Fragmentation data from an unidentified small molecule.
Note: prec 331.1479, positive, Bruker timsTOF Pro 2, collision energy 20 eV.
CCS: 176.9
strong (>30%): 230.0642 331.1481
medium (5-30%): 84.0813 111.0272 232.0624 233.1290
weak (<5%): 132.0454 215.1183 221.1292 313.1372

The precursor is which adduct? [M+H]+. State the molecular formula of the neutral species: C18H22N2O2S. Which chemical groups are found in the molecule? amide; alcohol; aniline nitrogen; benzene ring; piperidine; thiophene. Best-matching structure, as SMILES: Cc1ccc(CNc2cccc(C(=O)N3CCCC(O)C3)c2)s1.
